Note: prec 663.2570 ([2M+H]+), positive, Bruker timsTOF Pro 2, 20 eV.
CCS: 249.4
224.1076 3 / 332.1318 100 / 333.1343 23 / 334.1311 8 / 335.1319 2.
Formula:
C18H21NO3S
Can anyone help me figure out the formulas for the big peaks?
332.1318 C18H22NO3S+
Determine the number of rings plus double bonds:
9
Structural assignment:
COCCS(=O)Cc1cccc(NC(=O)c2cccc(C)c2)c1
